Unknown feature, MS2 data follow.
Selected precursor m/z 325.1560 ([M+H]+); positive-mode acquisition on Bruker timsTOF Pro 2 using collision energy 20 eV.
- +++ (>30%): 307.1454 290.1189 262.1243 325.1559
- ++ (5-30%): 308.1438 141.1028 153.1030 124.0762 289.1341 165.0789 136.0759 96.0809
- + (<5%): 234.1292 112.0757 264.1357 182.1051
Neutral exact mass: 324.1485. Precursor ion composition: C16H22FN2O4+. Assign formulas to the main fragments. 307.1454 C16H20FN2O3+, 290.1189 C16H17FNO3+, 262.1243 C15H17FNO2+. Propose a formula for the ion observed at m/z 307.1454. C16H20FN2O3+. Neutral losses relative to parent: H2O (water) to 307.1454. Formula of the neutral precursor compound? C16H21FN2O4. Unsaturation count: 7. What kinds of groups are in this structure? amide; alcohol; benzene ring; piperidine; aryl fluoride. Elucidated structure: Cc1ccc(F)c(OCC(=O)N2CCCC(O)(CC(N)=O)C2)c1.
